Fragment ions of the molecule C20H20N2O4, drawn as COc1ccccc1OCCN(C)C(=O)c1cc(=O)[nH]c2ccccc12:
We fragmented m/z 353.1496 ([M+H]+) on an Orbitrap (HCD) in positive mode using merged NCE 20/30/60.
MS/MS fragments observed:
big peaks (> 30 %):
116.0493 229.0972
mid-size peaks (5–30 %):
144.0442 172.0393 353.1490
small peaks (≤ 5 %):
159.0677
